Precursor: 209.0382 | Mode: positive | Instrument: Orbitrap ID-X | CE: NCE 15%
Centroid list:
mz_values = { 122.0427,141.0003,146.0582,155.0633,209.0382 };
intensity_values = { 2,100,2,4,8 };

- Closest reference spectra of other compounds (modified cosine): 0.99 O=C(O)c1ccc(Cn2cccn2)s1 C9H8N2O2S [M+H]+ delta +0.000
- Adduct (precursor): [M+H]+
- Which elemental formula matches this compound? C9H8N2O2S
- Chemical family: Thiophene carboxylic acids and derivatives
- Can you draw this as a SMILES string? O=C(O)c1cc(Cn2cccn2)cs1
